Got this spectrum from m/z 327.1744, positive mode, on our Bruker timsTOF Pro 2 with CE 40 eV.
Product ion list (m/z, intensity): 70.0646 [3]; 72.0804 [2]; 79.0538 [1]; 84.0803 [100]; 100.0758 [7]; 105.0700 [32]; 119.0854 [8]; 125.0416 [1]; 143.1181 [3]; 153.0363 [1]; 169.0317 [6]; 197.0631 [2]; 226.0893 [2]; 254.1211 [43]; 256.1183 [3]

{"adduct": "[M+H]+", "formula": "C16H26N2O3S", "smiles": "CCNC(=O)CN(CC)CCS(=O)(=O)c1cc(C)ccc1C"}
